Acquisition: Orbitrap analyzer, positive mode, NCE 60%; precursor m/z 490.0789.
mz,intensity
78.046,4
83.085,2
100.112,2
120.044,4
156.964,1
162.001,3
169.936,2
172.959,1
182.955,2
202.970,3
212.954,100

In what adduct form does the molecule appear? [M+H]+. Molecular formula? C22H24BrN3O3S. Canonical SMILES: COc1ccc(C(=O)NC(=S)Nc2ccccc2C(=O)NC2CCCCC2)cc1Br. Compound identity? 3-bromo-N-[[2-(cyclohexylcarbamoyl)phenyl]carbamothioyl]-4-methoxybenzamide.
